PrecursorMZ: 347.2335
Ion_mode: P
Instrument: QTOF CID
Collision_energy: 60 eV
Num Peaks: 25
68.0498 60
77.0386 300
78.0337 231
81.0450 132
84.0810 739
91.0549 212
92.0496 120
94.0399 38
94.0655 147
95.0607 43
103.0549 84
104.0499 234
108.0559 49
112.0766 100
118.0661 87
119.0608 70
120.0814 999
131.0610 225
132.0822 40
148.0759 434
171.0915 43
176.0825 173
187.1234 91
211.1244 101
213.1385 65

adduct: [M+H]+
candidate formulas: C20H30N2O3 (+1.7 ppm), C10H28F2N8O3 (+2.8 ppm), C18H35O4P (-3.1 ppm); 20 CHNOPSFCl formulas within 10 ppm
formula: C20H30N2O3
smiles: C(C)(C)(C)C(=O)N1CCCC(C(=O)Nc2cccc(C(C)OC)c2)C1
